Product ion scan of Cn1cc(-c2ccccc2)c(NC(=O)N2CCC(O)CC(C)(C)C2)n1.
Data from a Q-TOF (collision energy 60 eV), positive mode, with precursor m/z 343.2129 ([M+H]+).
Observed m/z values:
m/z 117.0582 intensiteit 45, m/z 126.1285 intensiteit 36 <C8H16N+>, m/z 130.0659 intensiteit 100, m/z 132.0452 intensiteit 33, m/z 141.0453 intensiteit 32 <C9H5N2+>, m/z 142.0535 intensiteit 44 <C9H6N2+>, m/z 155.0613 intensiteit 41 <C10H7N2+>, m/z 157.0765 intensiteit 45 <C10H9N2+>, m/z 167.0484 intensiteit 34, m/z 182.0718 intensiteit 51 <C11H8N3+>, m/z 185.0583 intensiteit 34, m/z 200.0823 intensiteit 67 <C11H10N3O+>
